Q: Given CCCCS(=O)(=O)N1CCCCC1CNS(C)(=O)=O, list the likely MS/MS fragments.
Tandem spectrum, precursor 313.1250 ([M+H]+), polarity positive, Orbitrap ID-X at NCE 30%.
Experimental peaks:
- m/z 44.0493, Int. 7 C2H6N+
- m/z 57.0696, Int. 22 C4H9+
- m/z 69.0695, Int. 7 C5H9+
- m/z 81.0694, Int. 19 C6H9+
- m/z 84.0803, Int. 40 C5H10N+
- m/z 96.0803, Int. 14 C6H10N+
- m/z 98.0959, Int. 56 C6H12N+
- m/z 108.0109, Int. 32 C2H6NO2S+
- m/z 113.1069, Int. 6 C6H13N2+
- m/z 115.1226, Int. 7 C6H15N2+
- m/z 150.0578, Int. 90 C5H12NO2S+
- m/z 164.0735, Int. 13 C6H14NO2S+
- m/z 176.0736, Int. 10 C7H14NO2S+
- m/z 193.1001, Int. 100 C7H17N2O2S+
- m/z 218.1205, Int. 14 C10H20NO2S+
